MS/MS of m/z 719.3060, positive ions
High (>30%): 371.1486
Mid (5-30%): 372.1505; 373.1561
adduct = [2M+Na]+
formula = C20H20N4O2
fragments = 371.1486 C20H20N4NaO2+
instrument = Bruker timsTOF Pro 2
collision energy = 40 eV
ccs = 270.0
